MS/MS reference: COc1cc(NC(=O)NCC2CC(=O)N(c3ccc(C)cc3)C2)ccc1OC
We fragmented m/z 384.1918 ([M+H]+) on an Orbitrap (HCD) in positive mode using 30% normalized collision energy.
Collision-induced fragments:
        mz Relative %
   81.0331          6
   98.0597         11
  123.0674          3
  139.0623          4
  154.0858         55
  158.0960          4
  180.0651          3
  188.1067         15
  204.0656          3
  205.1333        100
  231.1127         57
